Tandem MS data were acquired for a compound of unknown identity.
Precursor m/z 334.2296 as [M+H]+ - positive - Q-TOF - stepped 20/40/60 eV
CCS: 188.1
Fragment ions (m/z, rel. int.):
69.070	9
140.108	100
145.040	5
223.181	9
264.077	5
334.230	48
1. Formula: C19H28FN3O
2. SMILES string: O=C(NCCN1CCC(Nc2ccccc2F)CC1)C1CCCC1
